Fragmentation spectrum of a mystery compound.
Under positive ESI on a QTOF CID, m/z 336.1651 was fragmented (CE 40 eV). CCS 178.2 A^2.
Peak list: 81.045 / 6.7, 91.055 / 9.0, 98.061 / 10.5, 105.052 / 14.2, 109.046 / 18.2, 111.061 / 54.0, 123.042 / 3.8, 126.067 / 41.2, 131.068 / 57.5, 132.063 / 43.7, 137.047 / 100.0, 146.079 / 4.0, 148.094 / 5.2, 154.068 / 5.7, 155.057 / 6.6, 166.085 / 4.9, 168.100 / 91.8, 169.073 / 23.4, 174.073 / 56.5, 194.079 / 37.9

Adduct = [M+H]+
Formula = C13H20F3N5O2
Smiles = COCc1nnc(CNC(=O)N2CCCC(C(F)(F)F)C2C)[nH]1
